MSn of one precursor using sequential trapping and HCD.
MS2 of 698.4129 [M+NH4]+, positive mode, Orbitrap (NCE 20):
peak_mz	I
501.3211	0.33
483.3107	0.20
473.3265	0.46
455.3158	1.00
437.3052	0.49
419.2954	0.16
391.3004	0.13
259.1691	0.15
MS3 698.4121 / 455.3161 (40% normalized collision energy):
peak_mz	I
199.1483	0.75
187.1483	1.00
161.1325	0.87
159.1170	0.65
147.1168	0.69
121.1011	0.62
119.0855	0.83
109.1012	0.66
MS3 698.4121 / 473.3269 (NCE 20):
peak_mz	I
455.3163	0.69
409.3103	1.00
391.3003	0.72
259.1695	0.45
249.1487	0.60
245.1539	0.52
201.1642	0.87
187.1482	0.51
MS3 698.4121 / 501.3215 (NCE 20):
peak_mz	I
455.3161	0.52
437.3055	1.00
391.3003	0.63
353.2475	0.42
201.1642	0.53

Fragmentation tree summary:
C36H60NO12+, minus C7H17NO8 gives C29H43O4+
C36H60NO12+, minus C7H15NO7 gives C29H45O5+
C36H60NO12+, minus C6H15NO6 gives C30H45O6+
FORMULA: C36H56O12
SMILES: CC1CCC2(C(=O)OC3OC(CO)C(O)C(O)C3O)CCC3(C)C(=CCC4C5(C)CC(O)C(O)C(C)(C(=O)O)C5CCC43C)C2C1(C)O
NAME: Suavissimoside R1
MAIN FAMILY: Rosaceae
